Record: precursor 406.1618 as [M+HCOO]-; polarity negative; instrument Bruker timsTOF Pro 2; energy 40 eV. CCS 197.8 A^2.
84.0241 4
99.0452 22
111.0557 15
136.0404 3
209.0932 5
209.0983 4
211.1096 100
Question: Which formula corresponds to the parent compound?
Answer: C18H23N3O5
Question: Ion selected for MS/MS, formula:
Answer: C19H24N3O7-
Question: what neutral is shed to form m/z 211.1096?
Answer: C9H9NO4
Question: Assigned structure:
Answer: COC(=O)C1(C(=O)NC2CCN(C(=O)c3conc3C3CCC3)C2)CC1
